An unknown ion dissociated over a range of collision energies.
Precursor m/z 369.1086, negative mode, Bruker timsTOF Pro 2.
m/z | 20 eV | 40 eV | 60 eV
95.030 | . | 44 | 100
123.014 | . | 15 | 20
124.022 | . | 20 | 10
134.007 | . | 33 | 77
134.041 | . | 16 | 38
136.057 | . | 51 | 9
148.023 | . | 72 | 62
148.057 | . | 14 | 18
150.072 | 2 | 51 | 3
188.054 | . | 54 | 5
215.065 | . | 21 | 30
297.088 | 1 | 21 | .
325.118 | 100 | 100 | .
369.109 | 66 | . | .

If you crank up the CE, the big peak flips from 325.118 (C19H18FN2S-) to 95.030 (C6H4F-).
Q: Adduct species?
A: [M-H]-
Q: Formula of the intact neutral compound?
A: C20H19FN2O2S
Q: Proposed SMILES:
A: O=C(O)c1cc(F)ccc1CN1CCC(c2nc3ccccc3s2)CC1
